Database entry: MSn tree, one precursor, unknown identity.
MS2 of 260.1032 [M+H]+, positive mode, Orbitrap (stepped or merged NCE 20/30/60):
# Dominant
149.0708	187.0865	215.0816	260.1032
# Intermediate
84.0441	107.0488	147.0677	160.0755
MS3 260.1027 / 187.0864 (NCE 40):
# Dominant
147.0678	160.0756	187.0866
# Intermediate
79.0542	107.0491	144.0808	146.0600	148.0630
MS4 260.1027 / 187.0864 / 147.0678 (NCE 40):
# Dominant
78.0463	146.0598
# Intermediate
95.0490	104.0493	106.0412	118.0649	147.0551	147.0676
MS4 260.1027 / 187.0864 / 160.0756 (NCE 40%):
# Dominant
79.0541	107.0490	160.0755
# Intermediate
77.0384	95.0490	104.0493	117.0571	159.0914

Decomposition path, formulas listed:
C13H14N3O3+, minus C2H3NO2 gives C11H11N2O+, minus C2H2N gives C9H9NO+
C13H14N3O3+, minus C2H3NO2 gives C11H11N2O+, minus CHN gives C10H10NO+
FORMULA	C13H13N3O3
SMILES	Cc1ccc2oc(NC3CCC(=O)NC3=O)nc2c1
